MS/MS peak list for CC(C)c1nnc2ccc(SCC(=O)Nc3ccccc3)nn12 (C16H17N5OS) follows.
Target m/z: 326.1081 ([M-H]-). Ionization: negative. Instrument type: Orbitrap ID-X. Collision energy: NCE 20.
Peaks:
161.0824=100 (C8H9N4-); 207.0700=63 (C9H11N4S-); 252.1245=58; 193.0544=48 (C8H9N4S-); 326.1069=21 (C16H16N5OS-); 176.0935=4; 177.0771=3; 233.0487=2 (C10H9N4OS-)
